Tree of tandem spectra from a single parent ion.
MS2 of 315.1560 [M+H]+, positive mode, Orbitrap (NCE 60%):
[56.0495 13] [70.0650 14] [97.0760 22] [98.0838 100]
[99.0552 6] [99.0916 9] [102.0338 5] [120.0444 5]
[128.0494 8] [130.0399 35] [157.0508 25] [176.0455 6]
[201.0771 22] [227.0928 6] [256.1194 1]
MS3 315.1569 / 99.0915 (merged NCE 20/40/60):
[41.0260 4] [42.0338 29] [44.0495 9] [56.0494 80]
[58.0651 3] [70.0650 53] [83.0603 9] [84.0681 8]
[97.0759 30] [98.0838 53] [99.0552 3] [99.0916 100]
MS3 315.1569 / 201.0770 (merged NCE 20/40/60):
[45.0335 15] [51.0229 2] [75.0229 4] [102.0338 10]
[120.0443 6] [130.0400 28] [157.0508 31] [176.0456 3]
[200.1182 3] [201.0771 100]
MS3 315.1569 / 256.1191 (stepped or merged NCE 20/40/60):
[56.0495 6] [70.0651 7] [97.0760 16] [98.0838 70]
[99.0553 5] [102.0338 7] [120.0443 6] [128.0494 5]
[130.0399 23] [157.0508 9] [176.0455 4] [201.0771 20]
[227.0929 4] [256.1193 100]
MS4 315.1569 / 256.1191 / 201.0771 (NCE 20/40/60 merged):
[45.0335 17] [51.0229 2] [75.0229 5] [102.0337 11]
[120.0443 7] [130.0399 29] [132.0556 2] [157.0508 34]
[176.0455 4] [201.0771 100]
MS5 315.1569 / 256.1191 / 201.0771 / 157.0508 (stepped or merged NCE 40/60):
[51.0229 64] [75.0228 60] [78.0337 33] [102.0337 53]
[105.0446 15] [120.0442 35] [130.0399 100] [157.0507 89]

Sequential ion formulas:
C15H19N6O2+, minus C10H8N4O2 gives C5H11N2+
C15H19N6O2+, minus C5H10N2O gives C10H9N4O+
C15H19N6O2+, minus C2H5NO gives C13H14N5O+, minus C3H5N gives C10H9N4O+, minus C2H4O gives C8H5N4+
Q: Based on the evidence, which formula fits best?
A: C15H18N6O2
Q: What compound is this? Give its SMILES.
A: C(=O)(c1nnc2ccccc2n1)N1CCN(CC(=O)NC)CC1
